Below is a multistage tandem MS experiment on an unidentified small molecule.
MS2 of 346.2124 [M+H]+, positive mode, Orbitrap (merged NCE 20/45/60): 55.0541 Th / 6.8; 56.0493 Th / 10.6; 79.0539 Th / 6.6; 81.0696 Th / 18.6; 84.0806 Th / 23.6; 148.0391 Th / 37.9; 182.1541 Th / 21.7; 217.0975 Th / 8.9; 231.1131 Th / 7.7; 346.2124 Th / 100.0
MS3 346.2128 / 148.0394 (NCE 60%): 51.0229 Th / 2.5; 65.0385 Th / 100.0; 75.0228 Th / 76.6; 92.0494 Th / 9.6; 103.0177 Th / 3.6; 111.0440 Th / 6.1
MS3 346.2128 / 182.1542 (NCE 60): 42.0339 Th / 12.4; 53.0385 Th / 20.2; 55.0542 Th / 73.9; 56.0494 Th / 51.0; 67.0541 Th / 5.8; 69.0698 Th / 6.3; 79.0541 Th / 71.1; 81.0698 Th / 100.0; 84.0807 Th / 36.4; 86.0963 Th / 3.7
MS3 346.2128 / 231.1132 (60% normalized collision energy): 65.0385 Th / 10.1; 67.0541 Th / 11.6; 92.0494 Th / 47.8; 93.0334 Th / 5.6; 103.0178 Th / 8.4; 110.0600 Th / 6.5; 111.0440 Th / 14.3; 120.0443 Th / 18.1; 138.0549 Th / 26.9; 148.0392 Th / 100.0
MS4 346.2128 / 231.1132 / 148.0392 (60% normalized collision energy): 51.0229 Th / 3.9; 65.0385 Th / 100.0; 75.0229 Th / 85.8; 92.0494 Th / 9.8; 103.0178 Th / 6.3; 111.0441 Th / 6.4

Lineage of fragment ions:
C19H28N3O3+, minus C11H22N2O gives C8H6NO2+
C19H28N3O3+, minus C8H8N2O2 gives C11H20NO+
C19H28N3O3+, minus C6H13NO gives C13H15N2O2+, minus C5H9N gives C8H6NO2+
Elemental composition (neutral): C19H27N3O3
SMILES: NC(=O)c1cccc(C(=O)NC2CCN(C3CCCCC3O)CC2)c1
